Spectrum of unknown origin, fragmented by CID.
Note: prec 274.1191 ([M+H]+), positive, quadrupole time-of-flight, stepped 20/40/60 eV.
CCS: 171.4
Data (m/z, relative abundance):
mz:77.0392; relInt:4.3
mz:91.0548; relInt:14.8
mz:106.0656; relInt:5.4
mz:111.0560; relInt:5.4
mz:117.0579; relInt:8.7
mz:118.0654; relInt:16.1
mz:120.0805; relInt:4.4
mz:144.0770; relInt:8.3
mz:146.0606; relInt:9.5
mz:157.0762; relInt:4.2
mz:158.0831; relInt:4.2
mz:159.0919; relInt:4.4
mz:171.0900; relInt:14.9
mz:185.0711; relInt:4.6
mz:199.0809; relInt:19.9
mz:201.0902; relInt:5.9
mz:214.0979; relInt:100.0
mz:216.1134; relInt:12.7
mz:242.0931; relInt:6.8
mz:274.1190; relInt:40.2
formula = C14H15N3O3
groups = amide, methoxy, benzene ring, pyrimidine
smiles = COCC(=O)Nc1ccc(Oc2ncccn2)cc1C
